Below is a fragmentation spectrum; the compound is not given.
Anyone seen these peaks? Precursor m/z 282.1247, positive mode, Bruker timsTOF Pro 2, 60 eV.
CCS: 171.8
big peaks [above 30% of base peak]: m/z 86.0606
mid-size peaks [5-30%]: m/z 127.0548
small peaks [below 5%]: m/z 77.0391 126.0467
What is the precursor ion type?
[M+H]+
Anyone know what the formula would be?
C16H15N3O2
Enter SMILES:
c1ccc2c(-c3nc(C4COCCN4)no3)cccc2c1
